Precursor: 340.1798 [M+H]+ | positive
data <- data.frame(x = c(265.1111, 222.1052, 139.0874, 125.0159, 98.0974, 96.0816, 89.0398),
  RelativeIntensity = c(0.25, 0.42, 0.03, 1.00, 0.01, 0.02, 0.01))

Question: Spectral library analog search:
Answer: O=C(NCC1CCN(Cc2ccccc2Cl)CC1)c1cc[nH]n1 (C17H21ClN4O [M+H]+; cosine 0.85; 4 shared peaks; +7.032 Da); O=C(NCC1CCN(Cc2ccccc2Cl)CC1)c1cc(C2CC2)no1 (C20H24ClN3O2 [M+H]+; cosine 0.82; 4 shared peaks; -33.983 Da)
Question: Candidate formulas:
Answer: C13H19F2N9 (-1.8 ppm), C12H23F2N5O4 (+2.1 ppm), C17H26ClN3O2 (+3.4 ppm), C12H24ClF2N7 (-7.2 ppm); 32 CHNOPSFCl formulas within 10 ppm
Question: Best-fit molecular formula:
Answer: C17H26ClN3O2
Question: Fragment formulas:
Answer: 265.1111 C14H18ClN2O+; 222.1052 C13H17ClN+; 125.0159 C7H6Cl+
Question: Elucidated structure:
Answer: CC(CO)NC(=O)NCC1CCN(Cc2ccccc2Cl)CC1
Question: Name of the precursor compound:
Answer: 1-({1-[(2-chlorophenyl)methyl]piperidin-4-yl}methyl)-3-(1-hydroxypropan-2-yl)urea
Question: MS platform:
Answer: Bruker timsTOF Pro 2
Question: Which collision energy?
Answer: 40 eV
Question: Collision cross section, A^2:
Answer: 179.4
